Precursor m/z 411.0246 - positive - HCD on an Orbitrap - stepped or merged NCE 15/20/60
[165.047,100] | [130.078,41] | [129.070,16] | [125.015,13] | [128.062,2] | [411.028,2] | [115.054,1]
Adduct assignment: [M+H]+
Monoisotopic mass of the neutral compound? 410.0178
Elemental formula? C19H17Cl3N2S
Into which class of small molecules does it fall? Benzenoids > Benzene and substituted derivatives > Phenylbutylamines
Structure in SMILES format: Clc1ccc(CCC(Cn2ccnc2)Sc2c(Cl)cccc2Cl)cc1
What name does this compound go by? Butoconazole
